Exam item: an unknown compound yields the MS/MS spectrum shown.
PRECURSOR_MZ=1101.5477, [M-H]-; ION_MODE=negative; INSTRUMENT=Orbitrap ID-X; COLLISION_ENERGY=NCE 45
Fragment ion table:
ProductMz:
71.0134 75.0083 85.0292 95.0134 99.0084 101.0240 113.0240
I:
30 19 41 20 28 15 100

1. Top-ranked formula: C54H86O23
2. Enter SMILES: CC1OC(OC2C(C(=O)O)OC(OC3CCC4(C)C(CCC5(C)C4CC=C4C6CC(C)(C)CCC6(C(=O)OC6OC(CO)C(O)C(O)C6O)CCC45C)C3(C)C)C(OC3OC(CO)C(O)C(O)C3O)C2O)C(O)C(O)C1O
